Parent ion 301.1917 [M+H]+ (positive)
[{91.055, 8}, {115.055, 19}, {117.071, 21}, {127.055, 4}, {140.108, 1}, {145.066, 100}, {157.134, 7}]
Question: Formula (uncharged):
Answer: C18H24N2O2
Question: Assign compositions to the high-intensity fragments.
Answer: 145.066 C10H9O+, 117.071 C9H9+, 115.055 C9H7+
Question: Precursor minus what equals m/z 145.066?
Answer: C8H16N2O
Question: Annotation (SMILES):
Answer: CC(=O)NC1CCC(NC(C)c2cc3ccccc3o2)CC1
Question: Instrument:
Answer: Bruker timsTOF Pro 2
Question: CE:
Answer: 20/40/60 eV combined
Question: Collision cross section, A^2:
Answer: 175.1
